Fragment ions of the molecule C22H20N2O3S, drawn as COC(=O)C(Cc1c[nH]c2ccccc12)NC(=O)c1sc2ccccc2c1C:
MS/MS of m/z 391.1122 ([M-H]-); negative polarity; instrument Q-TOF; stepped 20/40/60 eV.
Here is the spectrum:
strong (>30%): 147.0276 [C9H7S-] 230.0284 [C12H8NO2S-] 262.0547 [C13H12NO3S-]
medium (5-30%): 98.9962 114.0198 [C4H4NO3-] 159.0273 [C10H7S-] 186.0384 [C11H8NS-] 391.1120 [C22H19N2O3S-]
